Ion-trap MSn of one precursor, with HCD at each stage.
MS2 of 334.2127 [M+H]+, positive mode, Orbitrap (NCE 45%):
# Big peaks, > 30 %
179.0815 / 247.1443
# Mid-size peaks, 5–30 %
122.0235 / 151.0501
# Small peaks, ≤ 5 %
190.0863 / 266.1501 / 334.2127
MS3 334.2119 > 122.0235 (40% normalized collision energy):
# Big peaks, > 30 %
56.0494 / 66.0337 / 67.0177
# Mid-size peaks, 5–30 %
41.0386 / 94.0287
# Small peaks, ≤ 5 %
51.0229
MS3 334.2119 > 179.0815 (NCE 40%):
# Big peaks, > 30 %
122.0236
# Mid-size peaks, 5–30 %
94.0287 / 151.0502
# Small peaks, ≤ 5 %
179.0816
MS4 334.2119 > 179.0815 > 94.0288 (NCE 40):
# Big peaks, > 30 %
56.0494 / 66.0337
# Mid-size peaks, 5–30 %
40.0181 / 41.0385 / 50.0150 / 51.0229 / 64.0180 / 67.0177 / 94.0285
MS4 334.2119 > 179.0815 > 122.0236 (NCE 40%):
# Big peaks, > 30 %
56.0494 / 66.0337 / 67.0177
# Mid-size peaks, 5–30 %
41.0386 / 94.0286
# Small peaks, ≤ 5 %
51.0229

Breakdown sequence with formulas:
C18H28N3O3+ -(C12H24N2O)-> C6H4NO2+
C18H28N3O3+ -(C9H17NO)-> C9H11N2O2+ -(C4H7NO)-> C5H4NO+
C18H28N3O3+ -(C9H17NO)-> C9H11N2O2+ -(C3H7N)-> C6H4NO2+
FORMULA: C18H27N3O3
SMILES: c1(OC2CCCC2)cc(C(=O)NCCCN2CCOCC2)ccn1
